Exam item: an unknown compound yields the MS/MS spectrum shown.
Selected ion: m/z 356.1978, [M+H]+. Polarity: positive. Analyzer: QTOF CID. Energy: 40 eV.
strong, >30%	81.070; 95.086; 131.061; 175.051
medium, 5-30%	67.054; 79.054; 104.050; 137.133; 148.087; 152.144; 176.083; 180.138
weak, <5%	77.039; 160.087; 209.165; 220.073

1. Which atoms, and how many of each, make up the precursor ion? C20H26N3O3+
2. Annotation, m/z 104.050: C7H6N+
3. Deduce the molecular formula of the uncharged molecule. C20H25N3O3
4. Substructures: amide, benzene ring, piperidine
5. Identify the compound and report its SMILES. CC1CCN(C(=O)COc2nnc(-c3ccccc3)o2)C2CCCCC12
